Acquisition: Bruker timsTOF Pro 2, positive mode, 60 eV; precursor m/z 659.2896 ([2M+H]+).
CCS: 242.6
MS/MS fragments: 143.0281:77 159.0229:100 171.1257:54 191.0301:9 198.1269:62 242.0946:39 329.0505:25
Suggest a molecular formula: C14H23N3O4S. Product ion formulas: 242.0946 C10H16N3O2S+; 143.0281 C5H7N2OS+. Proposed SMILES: Cc1c(S(=O)(=O)N2CC(C)(C)OC3(CCOC3)C2)cnn1C.
